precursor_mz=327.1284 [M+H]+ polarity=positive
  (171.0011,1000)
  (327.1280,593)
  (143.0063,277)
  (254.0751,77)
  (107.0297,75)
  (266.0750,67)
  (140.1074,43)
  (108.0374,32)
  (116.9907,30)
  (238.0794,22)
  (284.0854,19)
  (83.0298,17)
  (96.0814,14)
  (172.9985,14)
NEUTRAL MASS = 326.1197
FORMULA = C16H20ClFN2O2
FRAGMENTS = 254.0751 C13H14ClFNO+; 171.0011 C8H5ClFO+; 143.0063 C7H5ClF+
RDBE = 7
SMILES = Cc1ccc(C(=O)N2CCC3(CC2)CNCCO3)c(F)c1Cl
INSTRUMENT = Bruker timsTOF Pro 2
COLLISION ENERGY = 20/40/60 eV combined
CCS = 175.7
